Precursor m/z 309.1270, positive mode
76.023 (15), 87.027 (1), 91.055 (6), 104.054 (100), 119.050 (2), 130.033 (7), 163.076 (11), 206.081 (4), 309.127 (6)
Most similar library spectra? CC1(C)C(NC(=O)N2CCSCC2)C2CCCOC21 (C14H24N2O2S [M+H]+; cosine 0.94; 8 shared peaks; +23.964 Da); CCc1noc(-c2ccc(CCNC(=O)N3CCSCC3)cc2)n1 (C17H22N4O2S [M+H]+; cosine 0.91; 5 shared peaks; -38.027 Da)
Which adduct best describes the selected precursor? [M+H]+
Candidate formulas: C15H20N2O3S (+0.8 ppm), C14H25ClO3S (-5.1 ppm), C17H21ClO3 (+5.8 ppm), C12H22Cl2N4O (+8.6 ppm); 42 CHNOPSFCl formulas within 10 ppm
Molecular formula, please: C15H20N2O3S
Precursor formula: C15H21N2O3S+
Rings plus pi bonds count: 7
Functional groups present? urea; thioether; benzene ring
So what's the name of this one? N-[2-(2,3-dihydro-1,4-benzodioxin-6-yl)ethyl]thiomorpholine-4-carboxamide
Connectivity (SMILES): O=C(NCCc1ccc2c(c1)OCCO2)N1CCSCC1
Instrument: Bruker timsTOF Pro 2
Energy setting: stepped 20/40/60 eV
Collision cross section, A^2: 168.7
